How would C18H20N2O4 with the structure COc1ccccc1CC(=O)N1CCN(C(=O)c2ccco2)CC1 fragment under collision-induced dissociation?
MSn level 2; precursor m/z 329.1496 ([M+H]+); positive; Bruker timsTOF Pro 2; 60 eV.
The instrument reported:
abundant (> 30 %): 91.055 [C7H7+]; 95.014 [C5H3O2+]
less abundant (5–30 %): 121.066 [C8H9O+]; 138.056 [C7H8NO2+]
low abundance (≤ 5 %): 93.071 [C7H9+]; 164.071 [C9H10NO2+]
